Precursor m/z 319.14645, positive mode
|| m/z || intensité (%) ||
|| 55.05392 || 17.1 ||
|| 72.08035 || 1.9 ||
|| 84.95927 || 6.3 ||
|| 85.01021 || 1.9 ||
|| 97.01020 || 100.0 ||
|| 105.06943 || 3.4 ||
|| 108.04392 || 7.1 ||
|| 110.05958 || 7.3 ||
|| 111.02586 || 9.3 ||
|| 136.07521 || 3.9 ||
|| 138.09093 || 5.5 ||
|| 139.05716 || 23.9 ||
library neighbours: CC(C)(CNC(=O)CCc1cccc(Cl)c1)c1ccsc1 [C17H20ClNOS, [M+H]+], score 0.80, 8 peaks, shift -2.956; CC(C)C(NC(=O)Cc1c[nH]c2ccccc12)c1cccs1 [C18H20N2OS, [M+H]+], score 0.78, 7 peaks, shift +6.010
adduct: [M+H]+
neutral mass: 318.1402
formula: C17H22N2O2S
precursor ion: C17H23N2O2S+
smiles: CCOc1ccc(NC(=O)NCC(C)(C)c2ccsc2)cc1
instrument: Orbitrap ID-X
collision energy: 60% (normalized)
